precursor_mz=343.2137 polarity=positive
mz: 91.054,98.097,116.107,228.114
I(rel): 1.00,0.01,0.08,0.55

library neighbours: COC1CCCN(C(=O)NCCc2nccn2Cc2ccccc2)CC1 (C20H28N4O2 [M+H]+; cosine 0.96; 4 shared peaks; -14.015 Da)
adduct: [M+H]+
neutral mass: 342.2056
formula: C19H26N4O2
fragments: 228.114 C13H14N3O+; 116.107 C6H14NO+; 91.054 C7H7+
smiles: CC1CCN(C(=O)NCCc2nccn2Cc2ccccc2)C1CO
instrument: Bruker timsTOF Pro 2
collision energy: 40 eV
ccs: 187.6
